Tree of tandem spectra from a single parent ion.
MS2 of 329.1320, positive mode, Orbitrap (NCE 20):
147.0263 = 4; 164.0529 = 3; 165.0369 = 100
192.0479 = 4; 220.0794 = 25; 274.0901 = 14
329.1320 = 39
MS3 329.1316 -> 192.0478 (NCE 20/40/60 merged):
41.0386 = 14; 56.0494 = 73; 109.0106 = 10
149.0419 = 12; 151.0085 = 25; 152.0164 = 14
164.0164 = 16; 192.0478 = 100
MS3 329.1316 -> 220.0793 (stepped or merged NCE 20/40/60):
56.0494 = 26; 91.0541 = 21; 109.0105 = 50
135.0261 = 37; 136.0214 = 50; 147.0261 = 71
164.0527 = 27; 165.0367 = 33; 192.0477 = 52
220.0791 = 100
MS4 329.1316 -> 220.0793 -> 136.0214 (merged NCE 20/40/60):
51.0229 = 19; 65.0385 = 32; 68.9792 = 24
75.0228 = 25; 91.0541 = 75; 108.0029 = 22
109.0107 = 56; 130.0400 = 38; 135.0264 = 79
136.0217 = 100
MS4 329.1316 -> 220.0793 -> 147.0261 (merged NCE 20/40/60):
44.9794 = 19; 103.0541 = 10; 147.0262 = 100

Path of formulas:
C18H21N2O2S+ -(C8H11NO)-> C10H10NOS+
C18H21N2O2S+ -(C6H7NO)-> C12H14NOS+ -(C5H8O)-> C7H6NS+
C18H21N2O2S+ -(C6H7NO)-> C12H14NOS+ -(C3H7NO)-> C9H7S+
adduct	[M+H]+
formula	C18H20N2O2S
smiles	CCSc1ccccc1C(=O)N1CC(Oc2ccnc(C)c2)C1
